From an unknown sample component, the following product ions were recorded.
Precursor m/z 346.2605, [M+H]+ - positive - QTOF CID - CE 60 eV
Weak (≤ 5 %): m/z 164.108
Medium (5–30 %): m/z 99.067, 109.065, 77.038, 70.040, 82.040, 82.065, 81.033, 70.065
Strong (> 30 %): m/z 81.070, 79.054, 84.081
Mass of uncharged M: 345.2529
Any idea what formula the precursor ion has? C19H32N5O+
Fragment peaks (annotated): 109.065 C7H9O+, 99.067 C3H7N4+, 84.081 C5H10N+, 82.040 C3H4N3+, 81.070 C6H9+, 79.054 C6H7+, 77.038 C6H5+, 70.040 C2H4N3+
Can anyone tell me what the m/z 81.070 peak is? C6H9+
m/z 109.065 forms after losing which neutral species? C12H23N5
Informative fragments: 84.081 = tetrahydropyridinium (piperidine type)
Formula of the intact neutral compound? C19H31N5O
RDB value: 7
What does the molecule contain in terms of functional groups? amide; secondary amine; piperidine
In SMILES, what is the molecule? CC(C)(C)n1ncnc1CNC1CCN(C(=O)C2CC23CCC3)CC1
Exam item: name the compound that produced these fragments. N-[(1-tert-butyl-1H-1,2,4-triazol-5-yl)methyl]-1-{spiro[2.3]hexane-1-carbonyl}piperidin-4-amine
